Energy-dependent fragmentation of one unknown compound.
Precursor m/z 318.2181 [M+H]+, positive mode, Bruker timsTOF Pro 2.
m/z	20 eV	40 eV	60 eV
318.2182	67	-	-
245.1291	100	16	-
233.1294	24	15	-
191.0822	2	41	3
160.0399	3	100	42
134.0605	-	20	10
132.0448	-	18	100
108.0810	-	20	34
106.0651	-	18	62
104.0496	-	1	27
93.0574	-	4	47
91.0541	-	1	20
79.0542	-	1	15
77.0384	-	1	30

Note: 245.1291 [C14H17N2O2+] is the top peak at low CE, replaced by 132.0448 [C8H6NO+] once the energy is high.
FORMULA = C18H27N3O2
SMILES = Cc1ccc(NC(=O)NC2CCCC2)cc1C(=O)N(C)C(C)C
